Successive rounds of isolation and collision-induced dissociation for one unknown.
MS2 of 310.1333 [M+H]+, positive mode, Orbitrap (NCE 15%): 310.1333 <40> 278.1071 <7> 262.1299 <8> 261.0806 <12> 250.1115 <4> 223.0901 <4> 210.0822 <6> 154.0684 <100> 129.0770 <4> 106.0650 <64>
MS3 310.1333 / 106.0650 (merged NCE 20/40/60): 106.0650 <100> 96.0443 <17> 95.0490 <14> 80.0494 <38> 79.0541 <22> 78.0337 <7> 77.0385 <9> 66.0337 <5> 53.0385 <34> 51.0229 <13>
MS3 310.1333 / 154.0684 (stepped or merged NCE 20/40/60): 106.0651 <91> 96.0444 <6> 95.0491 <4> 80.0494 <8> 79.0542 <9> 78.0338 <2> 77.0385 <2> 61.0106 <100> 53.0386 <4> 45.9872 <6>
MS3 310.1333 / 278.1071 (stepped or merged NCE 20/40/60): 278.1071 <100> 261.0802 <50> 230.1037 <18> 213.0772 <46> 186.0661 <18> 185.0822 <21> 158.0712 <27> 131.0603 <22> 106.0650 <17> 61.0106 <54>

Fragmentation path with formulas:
C13H20N5O2S+, minus C6H12N4O2S gives C7H8N+
C13H20N5O2S+, minus C5H8N4O2 gives C8H12NS+
C13H20N5O2S+, minus CH4O gives C12H16N5OS+
Formula	C13H19N5O2S
Smiles	COCc1nc(NC(=O)C(CCSC)n2cccc2)n[nH]1
